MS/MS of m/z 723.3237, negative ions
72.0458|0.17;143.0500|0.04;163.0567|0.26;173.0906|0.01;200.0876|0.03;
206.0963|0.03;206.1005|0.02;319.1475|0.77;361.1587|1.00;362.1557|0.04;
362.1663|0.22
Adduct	[2M-H]-
Formula	C16H24F2N2O5
Name	2-(N-{[4-(4,4-difluorocyclohexanecarbonyl)morpholin-2-yl]methyl}acetamido)acetic acid
Smiles	CC(=O)N(CC(=O)O)CC1CN(C(=O)C2CCC(F)(F)CC2)CCO1
Instrument	Bruker timsTOF Pro 2
Collision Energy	60 eV
Ccs	253.0
